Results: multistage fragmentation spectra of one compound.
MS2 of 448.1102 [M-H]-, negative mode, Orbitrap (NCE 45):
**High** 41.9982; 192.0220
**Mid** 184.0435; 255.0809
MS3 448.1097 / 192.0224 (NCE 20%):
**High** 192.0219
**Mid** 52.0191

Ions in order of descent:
C21H23ClN3O4S-, minus C11H16N2O3S gives C10H7ClNO-
From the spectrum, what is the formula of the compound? C21H24ClN3O4S. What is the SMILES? CCN(CC)S(=O)(=O)c1ccc(C(=O)NC2CC(=O)N(c3ccc(Cl)cc3)C2)cc1.
